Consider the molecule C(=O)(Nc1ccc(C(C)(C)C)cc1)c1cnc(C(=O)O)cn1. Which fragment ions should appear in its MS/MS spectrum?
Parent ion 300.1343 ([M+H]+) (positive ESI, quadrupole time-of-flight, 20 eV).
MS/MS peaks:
146.0947 ... 4
173.0736 ... 3
200.0822 ... 12
226.0605 ... 30
244.0719 ... 100
245.0701 ... 4
267.0769 ... 4
282.1266 ... 25
